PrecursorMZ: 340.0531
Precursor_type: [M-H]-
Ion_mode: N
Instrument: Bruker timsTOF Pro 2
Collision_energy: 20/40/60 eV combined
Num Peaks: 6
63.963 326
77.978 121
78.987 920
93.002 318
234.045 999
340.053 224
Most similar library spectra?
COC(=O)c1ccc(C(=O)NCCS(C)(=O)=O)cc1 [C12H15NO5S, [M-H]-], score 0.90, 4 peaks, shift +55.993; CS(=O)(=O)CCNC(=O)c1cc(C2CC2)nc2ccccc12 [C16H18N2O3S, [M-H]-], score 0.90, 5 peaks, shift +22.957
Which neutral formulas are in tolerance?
C8H15ClF3N3O6 (+0.7 ppm), C14H16ClN3O3S (+0.8 ppm), C11H20Cl2F3NOS (+2.6 ppm), C10H14F6NO3P (-3.4 ppm), C23H7N3O (+4.3 ppm); 104 CHNOPSFCl formulas within 10 ppm
Empirical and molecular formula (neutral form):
C14H16ClN3O3S
Interpret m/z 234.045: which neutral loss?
C3H6O2S
Translate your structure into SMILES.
Cc1nn(-c2ccc(Cl)cc2)cc1C(=O)NCCS(C)(=O)=O
Identity:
1-(4-chlorophenyl)-N-(2-methanesulfonylethyl)-3-methyl-1H-pyrazole-4-carboxamide
